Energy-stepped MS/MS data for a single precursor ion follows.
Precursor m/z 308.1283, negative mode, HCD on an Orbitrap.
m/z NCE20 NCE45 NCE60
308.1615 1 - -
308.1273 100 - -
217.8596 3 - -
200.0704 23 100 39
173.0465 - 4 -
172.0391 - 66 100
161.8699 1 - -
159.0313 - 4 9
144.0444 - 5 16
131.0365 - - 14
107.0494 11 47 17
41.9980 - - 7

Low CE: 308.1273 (C19H18NO3-) most intense. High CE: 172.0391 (C10H6NO2-) most intense.
Q: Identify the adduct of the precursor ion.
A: [M-H]-
Q: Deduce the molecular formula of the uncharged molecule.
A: C19H19NO3
Q: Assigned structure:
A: [nH]1c(O)c(CCCOCc2ccccc2)c(=O)c2ccccc12
